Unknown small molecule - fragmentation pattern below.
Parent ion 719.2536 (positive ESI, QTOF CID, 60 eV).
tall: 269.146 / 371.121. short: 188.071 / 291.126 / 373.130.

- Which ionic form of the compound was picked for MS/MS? [2M+Na]+
- Elemental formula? C15H22F2N2O3S
- Candidate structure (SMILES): CCN(C(=O)NCCc1cccc(F)c1F)C(C)CS(C)(=O)=O
- What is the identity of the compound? 1-[2-(2,3-difluorophenyl)ethyl]-3-ethyl-3-(1-methanesulfonylpropan-2-yl)urea
